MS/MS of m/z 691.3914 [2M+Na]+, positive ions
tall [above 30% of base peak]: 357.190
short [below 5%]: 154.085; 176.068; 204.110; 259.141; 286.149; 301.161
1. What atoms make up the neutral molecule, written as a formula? C17H26N4O3
2. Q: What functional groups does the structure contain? amide, lactam, piperidine
3. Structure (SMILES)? CCc1nc(C2CCCN(C(=O)CN3CCCCCC3=O)C2)no1
4. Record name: 1-{2-[3-(5-ethyl-1,2,4-oxadiazol-3-yl)piperidin-1-yl]-2-oxoethyl}azepan-2-one
5. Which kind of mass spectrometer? Bruker timsTOF Pro 2
6. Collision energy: 60 eV
7. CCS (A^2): 255.4
